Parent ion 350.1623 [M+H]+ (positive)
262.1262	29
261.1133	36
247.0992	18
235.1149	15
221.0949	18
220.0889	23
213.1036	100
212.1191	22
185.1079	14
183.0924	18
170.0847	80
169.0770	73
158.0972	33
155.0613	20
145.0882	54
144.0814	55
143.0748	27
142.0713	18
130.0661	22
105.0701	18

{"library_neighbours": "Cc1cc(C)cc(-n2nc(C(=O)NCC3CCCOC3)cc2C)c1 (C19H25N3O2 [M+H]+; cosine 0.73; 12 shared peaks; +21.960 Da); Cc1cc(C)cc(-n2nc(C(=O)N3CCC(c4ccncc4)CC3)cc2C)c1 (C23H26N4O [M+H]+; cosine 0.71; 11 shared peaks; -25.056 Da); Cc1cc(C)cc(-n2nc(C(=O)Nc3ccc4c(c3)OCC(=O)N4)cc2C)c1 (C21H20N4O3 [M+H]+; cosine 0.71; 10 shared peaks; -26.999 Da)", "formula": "C19H19N5O2", "fragments": "261.1133 C16H13N4+; 213.1036 C13H13N2O+; 212.1191 C13H14N3+; 185.1079 C12H13N2+; 183.0924 C12H11N2+; 170.0847 C11H10N2+; 169.0770 C11H9N2+; 105.0701 C8H9+", "smiles": "C(N)(=O)c1ccc(NC(=O)c2cc(C)n(-c3cc(C)cc(C)c3)n2)cn1", "instrument": "Bruker timsTOF Pro 2", "collision_energy": "60 eV", "ccs": "198.4"}
